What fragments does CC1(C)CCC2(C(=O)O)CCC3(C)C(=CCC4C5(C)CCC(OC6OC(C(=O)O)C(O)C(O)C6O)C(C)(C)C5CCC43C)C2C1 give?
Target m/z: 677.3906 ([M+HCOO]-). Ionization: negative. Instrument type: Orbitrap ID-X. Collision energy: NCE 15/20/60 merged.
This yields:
+++ (over 30%): 85.0291 [C4H5O2-]; 75.0084 [C2H3O3-]; 631.3839 [C36H55O9-]; 113.0242 [C5H5O3-]
++ (5 to 30%): 57.0342 [C3H5O-]; 95.0134 [C5H3O2-]; 455.3505 [C30H47O3-]; 71.0135 [C3H3O2-]; 72.9926 [C2HO3-]; 59.0134 [C2H3O2-]; 99.0085 [C4H3O3-]
